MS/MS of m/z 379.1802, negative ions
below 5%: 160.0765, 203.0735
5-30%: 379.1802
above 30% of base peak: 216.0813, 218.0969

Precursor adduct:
[M-H]-
Which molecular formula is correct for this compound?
C26H24N2O
Major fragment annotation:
218.0969 C16H12N-, 216.0813 C16H10N-, 203.0735 C15H9N-
Any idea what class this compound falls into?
Quinolines and derivatives / Phenylquinolines
Q: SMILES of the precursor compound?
CCC(NC(=O)c1c(C)c(-c2ccccc2)nc2ccccc12)c1ccccc1
Which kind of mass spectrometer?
Orbitrap ID-X, MSn scans merged into one pseudo-MS2
CE:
stepped or merged NCE 20/30/40/60
